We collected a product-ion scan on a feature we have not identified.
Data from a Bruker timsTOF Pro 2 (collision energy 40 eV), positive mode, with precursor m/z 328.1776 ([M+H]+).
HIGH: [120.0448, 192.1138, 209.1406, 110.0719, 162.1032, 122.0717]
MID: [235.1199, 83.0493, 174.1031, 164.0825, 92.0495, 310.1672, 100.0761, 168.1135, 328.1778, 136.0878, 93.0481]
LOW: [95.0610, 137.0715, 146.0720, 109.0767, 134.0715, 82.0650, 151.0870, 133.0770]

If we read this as [M+H]+, the neutral should be 328.1776 - 1.0073 = 327.1703 Da.
31 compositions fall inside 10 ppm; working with C17H21N5O2 (+2.4 ppm; RDBE 10).
Subformula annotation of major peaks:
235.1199 C11H15N4O2+, loss of C6H7N
209.1406 C10H17N4O+, loss of C7H5NO
192.1138 C10H14N3O+, loss of C7H8N2O
162.1032 C9H12N3+, loss of C8H10N2O2
122.0717 C6H8N3+, loss of C11H14N2O2
120.0448 C7H6NO+, loss of C10H16N4O
110.0719 C5H8N3+, loss of C12H14N2O2
Each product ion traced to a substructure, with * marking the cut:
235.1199 *C(=O)NC1CCOCC1Nc1ccnc(C)n1
209.1406 *NC1CCOCC1Nc1ccnc(C)n1
192.1138 *C1CCOCC1Nc1ccnc(C)n1
122.0717 *C(*)Nc1ccnc(C)n1
Structure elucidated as Cc1nccc(NC2COCCC2NC(=O)Cc2cccnc2)n1; its formula is C17H21N5O2.
Heads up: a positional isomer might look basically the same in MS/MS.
